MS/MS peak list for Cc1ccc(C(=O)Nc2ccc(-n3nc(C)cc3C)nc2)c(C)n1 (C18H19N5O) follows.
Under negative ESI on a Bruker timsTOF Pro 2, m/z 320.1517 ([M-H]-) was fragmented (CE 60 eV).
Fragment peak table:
* 172.075 ; intensité 100
* 106.065 ; intensité 96 C7H8N-
* 132.057 ; intensité 80
* 131.049 ; intensité 41
* 107.048 ; intensité 26
* 134.036 ; intensité 23
* 169.040 ; intensité 21
* 158.035 ; intensité 19
* 95.059 ; intensité 17 C5H7N2-
* 172.051 ; intensité 17
* 187.097 ; intensité 10 C10H11N4-
* 141.044 ; intensité 10 C9H5N2-
* 118.040 ; intensité 10
* 89.014 ; intensité 9 C5HN2-
* 146.072 ; intensité 9
* 121.041 ; intensité 7 C6H5N2O-
